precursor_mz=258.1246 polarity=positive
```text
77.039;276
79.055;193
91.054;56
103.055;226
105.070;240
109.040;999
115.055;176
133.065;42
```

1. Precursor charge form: [M+H]+
2. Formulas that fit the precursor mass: C8H21Cl2N5 (-0.3 ppm), C14H15N3O2 (+3.5 ppm), C9H16ClN7 (+6.8 ppm), C9H15F4N3O (+8.6 ppm), C11H19N3O2S (-9.6 ppm); 17 CHNOPSFCl formulas within 10 ppm
3. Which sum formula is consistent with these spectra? C14H15N3O2
4. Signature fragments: 91.054 = benzyl/tropylium, 77.039 = phenyl
5. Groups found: amide, alcohol, benzene ring, pyrazole
6. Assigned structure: Cn1ccc(C(=O)NC2c3ccccc3CC2O)n1
7. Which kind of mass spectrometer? Bruker timsTOF Pro 2
8. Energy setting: 60 eV
9. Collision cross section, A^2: 156.4
